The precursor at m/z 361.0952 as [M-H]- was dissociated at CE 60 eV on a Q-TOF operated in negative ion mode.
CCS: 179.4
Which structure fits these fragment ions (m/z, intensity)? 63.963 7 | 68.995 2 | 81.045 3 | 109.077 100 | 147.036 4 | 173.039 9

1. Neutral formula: C14H17F3N4O2S
2. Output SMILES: CCn1cc(S(=O)(=O)Nc2ccccc2NCC(F)(F)F)nc1C
